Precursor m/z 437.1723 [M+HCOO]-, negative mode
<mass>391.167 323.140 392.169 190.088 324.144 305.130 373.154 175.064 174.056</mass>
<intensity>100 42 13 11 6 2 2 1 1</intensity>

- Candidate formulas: C16H30ClN4O3P (-0.8 ppm), C23H24N2O4 (+1.2 ppm), C21H29O5P (-3.0 ppm), C16H29N2O7P (+7.3 ppm), C19H34ClO2PS (+9.0 ppm); 110 CHNOPSFCl formulas within 10 ppm
- Deduce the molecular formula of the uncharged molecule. C23H24N2O4
- Structure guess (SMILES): c1(C(=O)Nc2cc(C(=O)Nc3cc(C(C)(C)C)ccc3O)ccc2C)ccco1
- Which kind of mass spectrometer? Bruker timsTOF Pro 2
- Which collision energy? 20/40/60 eV combined
- CCS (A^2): 214.2
